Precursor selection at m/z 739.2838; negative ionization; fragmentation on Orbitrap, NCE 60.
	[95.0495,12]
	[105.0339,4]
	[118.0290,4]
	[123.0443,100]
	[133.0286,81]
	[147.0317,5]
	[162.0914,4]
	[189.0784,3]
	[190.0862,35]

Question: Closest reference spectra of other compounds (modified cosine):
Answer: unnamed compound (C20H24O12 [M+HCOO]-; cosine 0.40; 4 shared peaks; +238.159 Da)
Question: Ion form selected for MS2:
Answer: [M-H]-
Question: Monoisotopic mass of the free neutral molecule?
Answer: 740.2914
Question: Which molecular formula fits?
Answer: C37H48N4O8S2
Question: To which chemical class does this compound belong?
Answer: Carboxylic acids and derivatives / Amino acids, peptides, and analogues
Question: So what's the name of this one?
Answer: Odevixibat
Question: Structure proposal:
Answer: CCCCC1(CCCC)CN(c2ccccc2)c2cc(SC)c(OCC(=O)NC(C(=O)NC(CC)C(=O)O)c3ccc(O)cc3)cc2S(=O)(=O)N1
